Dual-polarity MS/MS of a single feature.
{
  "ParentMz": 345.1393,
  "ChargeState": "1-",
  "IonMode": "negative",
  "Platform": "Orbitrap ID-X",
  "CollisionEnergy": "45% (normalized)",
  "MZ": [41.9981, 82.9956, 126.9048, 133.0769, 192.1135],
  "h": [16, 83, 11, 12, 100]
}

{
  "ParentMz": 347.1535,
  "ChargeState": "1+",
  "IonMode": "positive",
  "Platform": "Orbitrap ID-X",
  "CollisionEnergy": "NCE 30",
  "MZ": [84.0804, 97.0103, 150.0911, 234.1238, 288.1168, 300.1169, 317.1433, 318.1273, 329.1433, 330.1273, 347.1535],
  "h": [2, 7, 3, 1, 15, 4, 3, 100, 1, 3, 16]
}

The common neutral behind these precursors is 346.1466 from 345.1393 as [M-H]-, 346.1462 from 347.1535 as [M+H]+.
Best-fit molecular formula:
C17H22N4O2S
Product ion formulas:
from the [M-H]- precursor, 192.1135 C10H14N3O-, 133.0769 C8H9N2-, 82.9956 C4H3S-, 41.9981 CNO-
Please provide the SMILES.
O=C(CN1CCc2[nH]cnc2C12CCOCC2)NCc1cccs1
